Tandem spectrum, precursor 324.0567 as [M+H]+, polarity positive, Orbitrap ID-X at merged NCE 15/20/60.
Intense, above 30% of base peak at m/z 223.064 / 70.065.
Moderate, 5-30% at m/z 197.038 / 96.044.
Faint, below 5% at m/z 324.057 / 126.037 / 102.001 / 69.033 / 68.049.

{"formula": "C14H14ClN3O2S", "precursor_ion": "C14H15ClN3O2S+", "fragments": "223.064 C11H12ClN2O+; 197.038 C8H9N2O2S+; 126.037 C6H8NS+; 96.044 C5H6NO+; 70.065 C4H8N+; 68.049 C4H6N+", "diagnostic_ions": "70.065 = pyrrolinium (proline/pyrrolidine immonium)", "smiles": "O=C(Nc1ccccc1Cl)N1CCC(Oc2nccs2)C1", "name": "N-(2-chlorophenyl)-3-(1,3-thiazol-2-yloxy)pyrrolidine-1-carboxamide"}
